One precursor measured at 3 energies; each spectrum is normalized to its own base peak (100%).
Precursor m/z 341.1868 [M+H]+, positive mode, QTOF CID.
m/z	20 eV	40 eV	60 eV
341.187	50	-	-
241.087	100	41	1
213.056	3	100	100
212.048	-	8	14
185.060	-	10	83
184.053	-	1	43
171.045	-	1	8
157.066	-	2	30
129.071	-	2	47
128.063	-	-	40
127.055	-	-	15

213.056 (C13H9O3+) becomes the base peak at high energy, while 241.087 (C15H13O3+) holds that role at low energy.
Q: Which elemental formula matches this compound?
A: C20H24N2O3
Q: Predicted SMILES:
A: c1(OCC)ccccc1Oc1ccccc1C(=O)N1CCC(N)CC1
Q: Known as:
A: 1-[2-(2-ethoxyphenoxy)benzoyl]piperidin-4-amine
